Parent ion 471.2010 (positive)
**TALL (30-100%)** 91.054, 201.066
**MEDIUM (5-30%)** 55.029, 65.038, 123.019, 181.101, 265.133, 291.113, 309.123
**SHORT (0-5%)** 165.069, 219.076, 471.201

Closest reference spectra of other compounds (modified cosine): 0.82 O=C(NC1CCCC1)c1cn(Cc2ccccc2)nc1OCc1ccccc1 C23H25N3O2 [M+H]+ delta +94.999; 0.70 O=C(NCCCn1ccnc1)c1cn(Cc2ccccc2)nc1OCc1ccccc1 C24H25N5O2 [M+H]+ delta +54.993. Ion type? [M+H]+. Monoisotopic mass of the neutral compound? 470.1954. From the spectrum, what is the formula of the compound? C27H26N4O4. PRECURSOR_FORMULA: C27H27N4O4+. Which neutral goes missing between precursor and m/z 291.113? C9H12N2O2. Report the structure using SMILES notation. c1c(C(=O)Nc2cc(NC(C)=O)ccc2OC)c(OCc2ccccc2)nn1Cc1ccccc1. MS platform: Orbitrap ID-X, MSn scans merged into one pseudo-MS2. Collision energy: stepped or merged NCE 20/30/40/60.
